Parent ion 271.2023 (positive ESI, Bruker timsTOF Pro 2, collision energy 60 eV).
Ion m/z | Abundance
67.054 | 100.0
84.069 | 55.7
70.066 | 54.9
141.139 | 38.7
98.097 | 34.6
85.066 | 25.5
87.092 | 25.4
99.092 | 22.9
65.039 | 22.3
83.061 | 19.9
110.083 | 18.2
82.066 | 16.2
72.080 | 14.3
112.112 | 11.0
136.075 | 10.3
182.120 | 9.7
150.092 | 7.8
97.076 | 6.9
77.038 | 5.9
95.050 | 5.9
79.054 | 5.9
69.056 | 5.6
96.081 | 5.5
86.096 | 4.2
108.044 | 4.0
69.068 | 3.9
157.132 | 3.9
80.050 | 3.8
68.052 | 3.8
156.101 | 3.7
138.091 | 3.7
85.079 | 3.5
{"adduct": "[M+H]+", "formula": "C14H26N2O3", "smiles": "CCC(O)CN1CCN(C(=O)C2CCOCC2)CC1"}
